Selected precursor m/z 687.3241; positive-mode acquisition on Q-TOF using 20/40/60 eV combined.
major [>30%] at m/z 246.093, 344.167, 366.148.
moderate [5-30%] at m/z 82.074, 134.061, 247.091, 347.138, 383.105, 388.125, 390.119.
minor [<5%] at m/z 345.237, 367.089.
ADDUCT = [2M+H]+
NEUTRAL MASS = 343.1584
FORMULA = C20H22FNO3
SMILES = O=C(NC(CCO)C1CC1)c1cccc(COc2cccc(F)c2)c1
